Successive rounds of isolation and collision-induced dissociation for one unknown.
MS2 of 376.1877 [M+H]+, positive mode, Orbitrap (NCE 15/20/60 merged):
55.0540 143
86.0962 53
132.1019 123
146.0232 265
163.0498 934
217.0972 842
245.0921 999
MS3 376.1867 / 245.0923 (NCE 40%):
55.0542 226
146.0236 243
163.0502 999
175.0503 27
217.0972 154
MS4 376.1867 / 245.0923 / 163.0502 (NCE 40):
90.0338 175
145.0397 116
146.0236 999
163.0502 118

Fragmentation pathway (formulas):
C19H26N3O5+, minus C6H13NO2 gives C13H13N2O3+, minus C5H6O gives C8H7N2O2+
Based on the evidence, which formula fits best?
C19H25N3O5
Likely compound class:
Carboxylic acids and derivatives
Putative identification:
EiM07-17670
SMILES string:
CC(C)CC(NC(=O)C(C(C)C)n1c(=O)[nH]c2ccccc2c1=O)C(=O)O
